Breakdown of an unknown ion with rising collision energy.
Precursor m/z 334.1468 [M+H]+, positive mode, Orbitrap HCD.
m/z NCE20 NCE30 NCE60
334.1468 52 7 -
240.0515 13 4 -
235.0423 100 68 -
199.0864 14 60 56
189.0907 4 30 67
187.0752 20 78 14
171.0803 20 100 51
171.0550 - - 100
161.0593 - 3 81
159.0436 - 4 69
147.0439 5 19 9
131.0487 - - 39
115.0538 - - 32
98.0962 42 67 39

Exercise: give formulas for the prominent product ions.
235.0423 C12H11O3S+; 171.0803 C12H11O+; 115.0538 C9H7+; 98.0962 C6H12N+
Identify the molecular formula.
C18H23NO3S
Structure, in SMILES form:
C1CCCCN(S(=O)(=O)c2ccc3cc(OCC)ccc3c2)C1
